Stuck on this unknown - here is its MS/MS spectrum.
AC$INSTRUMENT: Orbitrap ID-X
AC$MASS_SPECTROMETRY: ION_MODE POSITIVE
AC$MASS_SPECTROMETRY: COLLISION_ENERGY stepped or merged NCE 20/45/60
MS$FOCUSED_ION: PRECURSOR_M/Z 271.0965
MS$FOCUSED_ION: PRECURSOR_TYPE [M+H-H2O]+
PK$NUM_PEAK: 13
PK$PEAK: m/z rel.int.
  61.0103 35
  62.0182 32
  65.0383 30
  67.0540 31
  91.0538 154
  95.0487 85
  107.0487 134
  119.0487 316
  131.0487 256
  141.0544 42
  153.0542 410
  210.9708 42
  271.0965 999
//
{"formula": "C16H16O5", "smiles": "COc1cc(O)cc(O)c1CCC(=O)c1ccc(O)cc1", "name": "Loureirin D", "reported_from": "Dracaena cochinchinensis"}
